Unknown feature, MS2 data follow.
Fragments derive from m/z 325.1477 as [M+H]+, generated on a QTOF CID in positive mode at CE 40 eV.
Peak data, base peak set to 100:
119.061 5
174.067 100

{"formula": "C15H18F2N4O2", "groups": "amide, alcohol, piperidine, pyrazole", "smiles": "OCC1CN(C(=O)c2cnn(C)c2-n2cccc2)CCC1(F)F"}
